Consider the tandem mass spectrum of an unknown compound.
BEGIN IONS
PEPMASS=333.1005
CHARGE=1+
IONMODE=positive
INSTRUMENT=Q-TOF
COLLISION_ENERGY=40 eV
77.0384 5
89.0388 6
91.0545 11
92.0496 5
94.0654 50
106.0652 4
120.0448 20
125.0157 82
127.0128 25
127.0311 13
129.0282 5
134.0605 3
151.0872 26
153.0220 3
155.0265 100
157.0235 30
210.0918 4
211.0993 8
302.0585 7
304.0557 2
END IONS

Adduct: [M+H]+
Neutral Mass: 332.0928
Precursor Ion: C17H18ClN2O3+
Fragments: 302.0585 C16H13ClNO3+, 155.0265 C8H8ClO+, 151.0872 C8H11N2O+, 127.0311 C7H8Cl+, 125.0157 C7H6Cl+, 120.0448 C7H6NO+, 94.0654 C6H8N+, 91.0545 C7H7+
Neutral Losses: CH5N (methylamine) to 302.0585
Diagnostic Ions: 125.0157 = chlorobenzyl, 91.0545 = benzyl/tropylium, 77.0384 = phenyl
Formula: C17H17ClN2O3
Rdbe: 10
Groups: amide, methoxy, benzene ring, aryl chloride
Smiles: CNC(=O)c1cccc(NC(=O)Cc2cc(Cl)ccc2OC)c1
Name: 3-[2-(5-chloro-2-methoxyphenyl)acetamido]-N-methylbenzamide
